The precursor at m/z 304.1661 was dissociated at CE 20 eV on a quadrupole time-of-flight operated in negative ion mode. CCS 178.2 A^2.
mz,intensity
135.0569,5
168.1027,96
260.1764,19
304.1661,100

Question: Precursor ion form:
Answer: [M-H]-
Question: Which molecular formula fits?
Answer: C16H23N3O3
Question: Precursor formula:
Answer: C16H22N3O3-
Question: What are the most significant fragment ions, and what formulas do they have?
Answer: 260.1764 C15H22N3O-, 168.1027 C9H14NO2-, 135.0569 C7H7N2O-
Question: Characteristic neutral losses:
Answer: CO2 (carbon dioxide) to 260.1764
Question: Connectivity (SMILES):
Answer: Cc1cc(C)n(CC(=O)N2C(C(=O)O)CC3CCCCC32)n1
